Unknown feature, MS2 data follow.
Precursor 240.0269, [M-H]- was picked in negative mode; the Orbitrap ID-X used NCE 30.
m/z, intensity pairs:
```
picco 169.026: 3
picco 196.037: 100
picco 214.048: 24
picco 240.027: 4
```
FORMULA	C11H6F3NO2
SMILES	n1cc(C(=O)O)c2cccc(C(F)(F)F)c2c1
